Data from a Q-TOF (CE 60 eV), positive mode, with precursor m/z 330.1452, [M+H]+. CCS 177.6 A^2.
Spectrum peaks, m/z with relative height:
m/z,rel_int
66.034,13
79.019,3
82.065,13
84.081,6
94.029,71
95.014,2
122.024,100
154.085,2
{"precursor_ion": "C17H20N3O4+", "diagnostic_ions": "84.081 = tetrahydropyridinium (piperidine type)", "formula": "C17H19N3O4", "rdbe": "10", "smiles": "O=C(OC)c1cccn1C1CCN(C(=O)c2ccc(O)nc2)CC1"}
